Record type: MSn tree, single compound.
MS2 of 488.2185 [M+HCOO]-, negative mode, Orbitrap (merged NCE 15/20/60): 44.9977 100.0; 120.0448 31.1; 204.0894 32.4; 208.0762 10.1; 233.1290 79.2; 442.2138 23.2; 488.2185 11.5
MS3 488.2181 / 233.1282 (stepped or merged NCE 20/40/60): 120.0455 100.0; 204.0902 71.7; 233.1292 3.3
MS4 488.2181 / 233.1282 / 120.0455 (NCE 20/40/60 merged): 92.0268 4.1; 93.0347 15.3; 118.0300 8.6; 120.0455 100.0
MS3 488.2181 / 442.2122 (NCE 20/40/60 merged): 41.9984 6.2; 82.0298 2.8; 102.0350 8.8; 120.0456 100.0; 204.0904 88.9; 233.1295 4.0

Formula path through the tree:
C28H30N3O5-, minus C15H13NO3 gives C13H17N2O2-, minus C6H11NO gives C7H6NO-
C28H30N3O5-, minus CH2O2 gives C27H28N3O3-
formula	C27H29N3O3
smiles	CCOc1ccc(N2CC(CNC(=O)NC(c3ccccc3)c3ccccc3)CC2=O)cc1
